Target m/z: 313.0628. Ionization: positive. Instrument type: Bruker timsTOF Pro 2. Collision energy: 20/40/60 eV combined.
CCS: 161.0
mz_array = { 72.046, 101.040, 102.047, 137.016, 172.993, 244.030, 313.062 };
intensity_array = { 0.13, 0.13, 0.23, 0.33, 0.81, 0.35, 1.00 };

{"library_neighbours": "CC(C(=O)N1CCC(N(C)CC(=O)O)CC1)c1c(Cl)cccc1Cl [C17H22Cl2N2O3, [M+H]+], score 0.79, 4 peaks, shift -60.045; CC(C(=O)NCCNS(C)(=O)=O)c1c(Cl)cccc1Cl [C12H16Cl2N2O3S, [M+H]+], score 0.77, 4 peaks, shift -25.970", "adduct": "[M+H]+", "candidate_formulas": "C9H14F5O4P (+1.7 ppm), C12H16F3O2PS (-1.8 ppm), C13H14Cl2N4O (+3.4 ppm), C9H17F4O3PS (-5.4 ppm); 79 CHNOPSFCl formulas within 10 ppm", "formula": "C13H14Cl2N4O", "fragments": "244.030 C11H12Cl2NO+; 172.993 C8H7Cl2+; 137.016 C8H6Cl+; 102.047 C8H6+; 101.040 C8H5+; 72.046 C3H6NO+", "smiles": "CC(NC(=O)CCn1cncn1)c1ccc(Cl)c(Cl)c1"}
